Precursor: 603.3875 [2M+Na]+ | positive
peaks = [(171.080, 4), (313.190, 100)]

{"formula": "C17H26N2O2", "smiles": "C1(N(C)C)CCN(C(=O)C(C)(O)CCc2ccccc2)C1", "name": "1-[3-(dimethylamino)pyrrolidin-1-yl]-2-hydroxy-2-methyl-4-phenylbutan-1-one", "instrument": "Bruker timsTOF Pro 2", "collision_energy": "stepped 20/40/60 eV", "ccs": "247.5"}
